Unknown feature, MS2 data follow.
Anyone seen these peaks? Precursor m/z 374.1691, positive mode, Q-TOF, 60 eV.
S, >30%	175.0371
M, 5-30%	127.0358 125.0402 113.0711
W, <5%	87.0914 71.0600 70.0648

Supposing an [M+H]+ ion, M works out to 374.1691 - 1.0073 = 373.1618 Da.
formula_candidates=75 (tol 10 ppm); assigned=C17H22F3N3O3; error=+1.3 ppm; rdbe=7
Fragment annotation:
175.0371 C8H6F3O+, loss of C9H17N3O2
127.0358 C7H5F2+, loss of C10H18FN3O3
113.0711 C5H9N2O+, loss of C12H14F3NO2
Annotated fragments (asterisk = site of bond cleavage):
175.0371 *Cc1ccc(O*)cc1C(F)(F)F
113.0711 *N1CCNC(=O)C1C
Compound: 2-methyl-3-oxo-N-{[4-(propan-2-yloxy)-2-(trifluoromethyl)phenyl]methyl}piperazine-1-carboxamide. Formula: C17H22F3N3O3. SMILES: CC(C)Oc1ccc(CNC(=O)N2CCNC(=O)C2C)c(C(F)(F)F)c1.
